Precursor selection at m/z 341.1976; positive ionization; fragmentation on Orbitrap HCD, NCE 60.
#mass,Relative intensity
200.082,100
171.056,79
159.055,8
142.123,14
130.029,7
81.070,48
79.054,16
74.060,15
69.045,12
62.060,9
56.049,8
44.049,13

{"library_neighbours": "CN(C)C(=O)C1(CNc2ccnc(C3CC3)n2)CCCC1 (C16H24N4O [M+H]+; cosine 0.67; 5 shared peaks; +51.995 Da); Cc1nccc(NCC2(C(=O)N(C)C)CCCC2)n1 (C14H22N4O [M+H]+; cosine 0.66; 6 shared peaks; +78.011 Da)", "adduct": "[M+H]+", "formula": "C19H24N4O2", "rdbe": "10", "smiles": "Cn1cc(NC(=O)N2CCOC3(CCCC3)C2)c(-c2ccccc2)n1"}
